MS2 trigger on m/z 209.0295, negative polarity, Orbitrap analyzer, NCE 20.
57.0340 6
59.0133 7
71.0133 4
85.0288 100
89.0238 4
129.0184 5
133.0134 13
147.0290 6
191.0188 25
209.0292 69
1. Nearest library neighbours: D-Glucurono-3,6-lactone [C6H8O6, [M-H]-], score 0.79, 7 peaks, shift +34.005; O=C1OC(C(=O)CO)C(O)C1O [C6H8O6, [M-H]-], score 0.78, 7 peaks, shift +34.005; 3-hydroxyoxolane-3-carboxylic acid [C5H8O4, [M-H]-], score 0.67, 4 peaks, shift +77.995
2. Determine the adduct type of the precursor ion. [M-H]-
3. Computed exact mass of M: 210.0376
4. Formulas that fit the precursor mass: C5H5F3N4O2 (+1.5 ppm), C8H7FN4S (-3.7 ppm), C6H10O8 (-3.8 ppm); 7 CHNOPSFCl formulas within 5 ppm
5. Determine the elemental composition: C6H10O8
6. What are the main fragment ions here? 191.0188 C6H7O7-; 133.0134 C4H5O5-; 85.0288 C4H5O2-
7. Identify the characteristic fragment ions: 59.0133 = acetate or sugar cross-ring ion
8. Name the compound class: Organooxygen compounds
9. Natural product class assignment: Fatty acids > Fatty Acids and Conjugates
10. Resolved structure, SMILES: O=C(O)C(O)C(O)C(O)C(O)C(=O)O
11. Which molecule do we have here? mucic acid
12. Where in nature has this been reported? Homo sapiens, Solanum lycopersicum and others
